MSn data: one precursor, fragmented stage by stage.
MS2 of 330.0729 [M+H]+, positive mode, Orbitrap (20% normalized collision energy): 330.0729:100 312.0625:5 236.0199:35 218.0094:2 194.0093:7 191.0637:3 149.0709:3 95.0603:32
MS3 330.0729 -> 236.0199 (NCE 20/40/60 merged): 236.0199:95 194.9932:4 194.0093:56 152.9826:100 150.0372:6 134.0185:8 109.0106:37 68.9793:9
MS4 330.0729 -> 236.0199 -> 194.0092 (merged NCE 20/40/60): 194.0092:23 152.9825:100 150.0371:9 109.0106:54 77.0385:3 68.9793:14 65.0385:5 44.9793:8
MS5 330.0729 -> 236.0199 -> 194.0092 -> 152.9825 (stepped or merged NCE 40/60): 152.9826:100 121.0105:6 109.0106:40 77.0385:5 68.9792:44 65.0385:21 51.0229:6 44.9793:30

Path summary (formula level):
C16H16N3OS2+ -(C5H6N2)-> C11H10NOS2+ -(C2H2O)-> C9H8NS2+ -(C2H3N)-> C7H5S2+
Question: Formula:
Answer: C16H15N3OS2
Question: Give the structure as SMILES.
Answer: c1csc(-c2nc(C)sc2CCC(=O)Nc2ccccn2)c1
